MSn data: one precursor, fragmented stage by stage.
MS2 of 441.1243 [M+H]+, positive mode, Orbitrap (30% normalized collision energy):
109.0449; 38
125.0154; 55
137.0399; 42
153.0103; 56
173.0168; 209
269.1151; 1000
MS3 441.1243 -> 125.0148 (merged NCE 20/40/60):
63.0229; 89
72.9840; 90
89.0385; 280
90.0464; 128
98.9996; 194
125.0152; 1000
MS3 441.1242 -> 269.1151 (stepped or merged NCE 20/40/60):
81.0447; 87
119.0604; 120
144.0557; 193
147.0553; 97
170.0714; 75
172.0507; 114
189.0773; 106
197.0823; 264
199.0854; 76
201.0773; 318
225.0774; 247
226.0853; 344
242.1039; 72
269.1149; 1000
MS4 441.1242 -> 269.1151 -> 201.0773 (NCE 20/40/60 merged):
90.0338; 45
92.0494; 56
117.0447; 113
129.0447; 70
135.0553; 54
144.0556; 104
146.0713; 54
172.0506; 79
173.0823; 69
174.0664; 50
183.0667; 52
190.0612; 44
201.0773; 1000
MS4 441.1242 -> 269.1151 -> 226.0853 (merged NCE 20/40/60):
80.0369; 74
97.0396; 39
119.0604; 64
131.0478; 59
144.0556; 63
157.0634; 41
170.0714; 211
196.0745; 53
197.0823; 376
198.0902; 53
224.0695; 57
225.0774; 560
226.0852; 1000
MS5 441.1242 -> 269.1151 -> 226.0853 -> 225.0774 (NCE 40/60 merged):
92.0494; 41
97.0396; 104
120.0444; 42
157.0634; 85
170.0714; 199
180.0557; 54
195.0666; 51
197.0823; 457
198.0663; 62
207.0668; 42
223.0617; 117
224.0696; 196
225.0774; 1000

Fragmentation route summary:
C21H19ClFN6O2+ -(C8H6ClFO)-> C13H13N6O+ -(C3H4N2)-> C10H9N4O+
C21H19ClFN6O2+ -(C8H6ClFO)-> C13H13N6O+ -(CH3N2)-> C12H10N4O+ -(H)-> C12H9N4O+
{"formula": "C21H18ClFN6O2", "class": "Organoheterocyclic compounds > Diazines > Pyrimidines and pyrimidine derivatives", "smiles": "Cn1nccc1Nc1nccc(-c2ccn(C(CO)c3ccc(Cl)c(F)c3)c(=O)c2)n1", "name": "Ravoxertinib"}
